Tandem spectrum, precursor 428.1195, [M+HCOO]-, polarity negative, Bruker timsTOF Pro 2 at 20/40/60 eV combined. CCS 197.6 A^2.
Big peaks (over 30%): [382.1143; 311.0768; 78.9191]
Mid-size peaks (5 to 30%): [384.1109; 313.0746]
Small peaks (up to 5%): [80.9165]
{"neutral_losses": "CH2O2 (formic acid from the adduct) to 382.1143", "formula": "C17H26BrN3O2", "groups": "amide, urea, benzene ring, aryl bromide", "smiles": "CCCCC(NC(=O)NCC)C(=O)NC(C)c1cccc(Br)c1"}
